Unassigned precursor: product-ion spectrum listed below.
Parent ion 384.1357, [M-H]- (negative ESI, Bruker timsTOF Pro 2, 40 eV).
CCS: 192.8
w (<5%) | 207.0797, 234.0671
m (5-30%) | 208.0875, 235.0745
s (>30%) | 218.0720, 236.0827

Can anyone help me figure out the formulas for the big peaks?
236.0827 C14H10N3O-, 218.0720 C14H8N3-, 208.0875 C13H10N3-
Which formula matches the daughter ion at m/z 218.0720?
C14H8N3-
Neutral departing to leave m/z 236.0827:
C9H8O2
Give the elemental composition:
C23H19N3O3
Number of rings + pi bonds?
16
Best-matching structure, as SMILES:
COC(C(=O)Nc1ccccc1-c1nc2ccccc2[nH]c1=O)c1ccccc1
Proposed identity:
2-methoxy-N-[2-(3-oxo-3,4-dihydroquinoxalin-2-yl)phenyl]-2-phenylacetamide
